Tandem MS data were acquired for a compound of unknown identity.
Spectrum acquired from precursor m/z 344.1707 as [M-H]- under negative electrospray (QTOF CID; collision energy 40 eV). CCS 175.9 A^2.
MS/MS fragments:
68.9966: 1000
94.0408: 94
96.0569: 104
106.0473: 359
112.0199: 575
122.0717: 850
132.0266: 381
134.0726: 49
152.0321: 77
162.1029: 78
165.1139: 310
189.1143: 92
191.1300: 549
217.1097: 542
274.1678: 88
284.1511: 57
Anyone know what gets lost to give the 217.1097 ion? C4H8F3N. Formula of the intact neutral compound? C15H22F3N5O. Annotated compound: 3-{5H,6H,7H-pyrrolo[2,1-c][1,2,4]triazol-3-yl}-N-[(2S)-1,1,1-trifluorobutan-2-yl]piperidine-1-carboxamide. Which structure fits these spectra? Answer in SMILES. CCC(NC(=O)N1CCCC(c2nnc3n2CCC3)C1)C(F)(F)F.
